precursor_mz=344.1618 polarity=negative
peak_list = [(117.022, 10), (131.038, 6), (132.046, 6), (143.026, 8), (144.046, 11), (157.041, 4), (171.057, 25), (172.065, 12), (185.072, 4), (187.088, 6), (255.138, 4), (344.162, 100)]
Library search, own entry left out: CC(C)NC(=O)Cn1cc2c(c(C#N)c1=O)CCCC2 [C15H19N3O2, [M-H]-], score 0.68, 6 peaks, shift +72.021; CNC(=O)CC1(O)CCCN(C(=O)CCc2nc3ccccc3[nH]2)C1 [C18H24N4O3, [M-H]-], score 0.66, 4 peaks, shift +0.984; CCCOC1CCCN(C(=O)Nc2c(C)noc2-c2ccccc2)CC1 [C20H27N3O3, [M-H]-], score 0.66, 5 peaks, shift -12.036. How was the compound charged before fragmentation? [M-H]-. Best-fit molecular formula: C18H23N3O4. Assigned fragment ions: 172.065 C10H8N2O-; 171.057 C10H7N2O-; 144.046 C9H6NO-. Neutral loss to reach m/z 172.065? C8H14NO3. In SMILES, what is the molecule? COc1ccc(CN2CCN(C3(C(=O)O)CCOC3)CC2)cc1C#N. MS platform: Bruker timsTOF Pro 2. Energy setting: stepped 20/40/60 eV. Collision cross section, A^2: 193.8.
